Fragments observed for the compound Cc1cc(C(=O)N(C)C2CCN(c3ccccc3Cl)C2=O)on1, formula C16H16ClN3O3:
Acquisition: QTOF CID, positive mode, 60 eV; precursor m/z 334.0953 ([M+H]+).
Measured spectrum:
1) 140.0266; 999 (C7H7ClN+)
2) 77.0386; 495 (C6H5+)
3) 104.0494; 94 (C7H6N+)
4) 105.0571; 82 (C7H7N+)
5) 130.0657; 43 (C9H8N+)
6) 82.0286; 38 (C4H4NO+)
7) 112.0074; 30 (C6H5Cl+)
8) 131.0722; 27
9) 110.9999; 26 (C6H4Cl+)
10) 110.0239; 23 (C5H4NO2+)
